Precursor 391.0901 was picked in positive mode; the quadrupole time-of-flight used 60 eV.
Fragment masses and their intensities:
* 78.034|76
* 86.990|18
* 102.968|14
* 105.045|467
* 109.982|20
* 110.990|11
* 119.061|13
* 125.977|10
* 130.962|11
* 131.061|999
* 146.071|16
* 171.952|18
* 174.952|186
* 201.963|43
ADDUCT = [M+H]+
FRAGMENTS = 201.963 C6H4NO3S2+; 174.952 C5H3O3S2+; 131.061 C8H7N2+
FORMULA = C17H18N4O3S2
SMILES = O=C(NCc1cn2ccccc2n1)c1sccc1S(=O)(=O)N1CCCC1
